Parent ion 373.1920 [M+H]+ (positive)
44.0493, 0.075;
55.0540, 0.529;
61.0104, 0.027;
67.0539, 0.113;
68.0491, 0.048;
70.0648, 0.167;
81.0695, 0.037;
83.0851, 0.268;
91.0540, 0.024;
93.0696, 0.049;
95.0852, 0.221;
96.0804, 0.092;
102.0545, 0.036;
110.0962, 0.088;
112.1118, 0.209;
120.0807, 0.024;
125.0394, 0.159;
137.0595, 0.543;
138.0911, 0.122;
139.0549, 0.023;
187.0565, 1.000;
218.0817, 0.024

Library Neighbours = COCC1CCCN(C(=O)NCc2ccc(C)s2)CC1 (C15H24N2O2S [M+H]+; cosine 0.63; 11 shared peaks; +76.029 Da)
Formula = C18H26F2N2O4
Precursor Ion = C18H27F2N2O4+
Smiles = COc1ccc(CNC(=O)N2CCCC(C)(OC)CC2)cc1OC(F)F
Instrument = Orbitrap ID-X
Collision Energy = NCE 60
